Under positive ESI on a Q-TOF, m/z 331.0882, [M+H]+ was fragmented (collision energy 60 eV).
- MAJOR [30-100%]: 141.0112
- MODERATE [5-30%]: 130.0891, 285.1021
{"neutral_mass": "330.0805", "candidate_formulas": "C14H19ClN2O3S (+1.3 ppm), C9H14ClF3N6O2 (-2.9 ppm), C12H21ClFO5P (+3.1 ppm), C20H14N2OS (-5.3 ppm); 84 CHNOPSFCl formulas within 10 ppm", "formula": "C14H19ClN2O3S", "smiles": "CC1CN(C(=O)c2cc(S(C)(=O)=O)ccc2Cl)CC(C)N1"}
